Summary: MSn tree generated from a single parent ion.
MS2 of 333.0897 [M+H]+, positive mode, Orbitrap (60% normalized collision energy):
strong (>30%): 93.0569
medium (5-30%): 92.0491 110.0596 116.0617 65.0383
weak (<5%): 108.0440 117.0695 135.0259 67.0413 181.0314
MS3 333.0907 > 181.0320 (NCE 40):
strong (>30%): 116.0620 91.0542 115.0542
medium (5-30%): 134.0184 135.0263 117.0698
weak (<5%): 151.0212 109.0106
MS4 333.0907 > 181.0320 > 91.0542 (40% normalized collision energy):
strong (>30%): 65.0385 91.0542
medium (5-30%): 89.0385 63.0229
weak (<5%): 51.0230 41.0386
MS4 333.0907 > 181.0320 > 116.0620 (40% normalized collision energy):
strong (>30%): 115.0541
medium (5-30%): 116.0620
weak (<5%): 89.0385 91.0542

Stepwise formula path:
C16H17N2O4S+ -(C7H8N2O2)-> C9H9O2S+ -(C2H2O2S)-> C7H7+
C16H17N2O4S+ -(C7H8N2O2)-> C9H9O2S+ -(HO2S)-> C9H8+
FORMULA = C16H16N2O4S
SMILES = S1(=O)(=O)CCC(C(=O)NOCc2cccnc2)c2ccccc21
